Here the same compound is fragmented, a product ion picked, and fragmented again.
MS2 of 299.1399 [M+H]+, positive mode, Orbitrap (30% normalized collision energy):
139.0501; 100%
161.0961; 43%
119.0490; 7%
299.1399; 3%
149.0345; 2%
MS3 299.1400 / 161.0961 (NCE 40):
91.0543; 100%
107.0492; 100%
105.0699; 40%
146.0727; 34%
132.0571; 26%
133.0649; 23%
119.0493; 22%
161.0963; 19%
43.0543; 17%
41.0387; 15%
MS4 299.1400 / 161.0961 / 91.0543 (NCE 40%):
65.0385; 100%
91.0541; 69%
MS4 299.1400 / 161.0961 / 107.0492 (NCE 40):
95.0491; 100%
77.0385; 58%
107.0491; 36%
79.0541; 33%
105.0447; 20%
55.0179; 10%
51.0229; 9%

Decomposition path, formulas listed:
C17H19N2O3+, minus C6H6N2O2 gives C11H13O+, minus C4H6O gives C7H7+
C17H19N2O3+, minus C6H6N2O2 gives C11H13O+, minus C4H6 gives C7H7O+
Question: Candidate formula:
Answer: C17H18N2O3
Question: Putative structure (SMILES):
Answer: CC1(C)CC(NC(=O)c2cc[nH]c(=O)c2)c2ccccc2O1
